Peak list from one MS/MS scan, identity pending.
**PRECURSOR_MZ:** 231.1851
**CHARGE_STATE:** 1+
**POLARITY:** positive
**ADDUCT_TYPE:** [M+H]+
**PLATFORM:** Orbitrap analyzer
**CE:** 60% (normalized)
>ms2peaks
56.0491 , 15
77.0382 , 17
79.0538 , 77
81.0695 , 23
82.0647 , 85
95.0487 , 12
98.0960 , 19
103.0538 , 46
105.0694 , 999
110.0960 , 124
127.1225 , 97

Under [M+H]+, neutral M equals 231.1851 - 1.0073 = 230.1778 Da.
Lone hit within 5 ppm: C15H22N2; error -2.1 ppm; RDBE 6.
So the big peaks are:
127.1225 C7H15N2+, loss of C8H8
110.0960 C7H12N+, loss of C8H11N
105.0694 C8H9+, loss of C7H14N2
103.0538 C8H7+, loss of C7H16N2
82.0647 C5H8N+, loss of C10H15N
79.0538 C6H7+, loss of C9H16N2
Here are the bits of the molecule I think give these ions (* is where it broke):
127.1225 *NC1CN2CCC1CC2
110.0960 *C1CN2CCC1CC2
105.0694 *C(C)c1ccccc1
103.0538 *C(C)c1ccccc1
Record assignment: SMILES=CC(NC1CN2CCC1CC2)c1ccccc1; formula=C15H22N2
